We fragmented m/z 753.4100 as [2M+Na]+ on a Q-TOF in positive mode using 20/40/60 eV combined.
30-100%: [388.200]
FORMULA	C22H27N3O2
FRAGMENTS	388.200 C22H27N3NaO2+
